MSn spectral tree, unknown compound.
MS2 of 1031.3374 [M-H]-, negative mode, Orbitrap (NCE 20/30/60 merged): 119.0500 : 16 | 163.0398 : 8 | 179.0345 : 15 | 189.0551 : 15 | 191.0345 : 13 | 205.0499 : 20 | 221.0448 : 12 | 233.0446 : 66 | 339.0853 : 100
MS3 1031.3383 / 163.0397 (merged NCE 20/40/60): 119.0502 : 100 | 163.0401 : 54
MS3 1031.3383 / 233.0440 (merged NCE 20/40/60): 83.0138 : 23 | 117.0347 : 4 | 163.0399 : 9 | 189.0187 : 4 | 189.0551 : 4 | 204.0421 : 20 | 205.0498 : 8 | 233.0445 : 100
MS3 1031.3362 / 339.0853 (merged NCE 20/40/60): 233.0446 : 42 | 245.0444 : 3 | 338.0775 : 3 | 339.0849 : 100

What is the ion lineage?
C49H59O24-, minus C40H52O21 gives C9H7O3-
1. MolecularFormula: C49H60O24
2. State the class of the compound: Phenylpropanoids and polyketides > Flavonoids > Flavonoid glycosides
3. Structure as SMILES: CC(=O)OC1C(OC2C(C)OC(Oc3cc(O)c(C4OCC(O)C(O)C4OC4OC(C)C(O)C(O)C4O)c(O)c3C(=O)CCc3ccc(O)cc3)C(OC(=O)C=Cc3ccc(O)cc3)C2O)OC(C)C(O)C1O
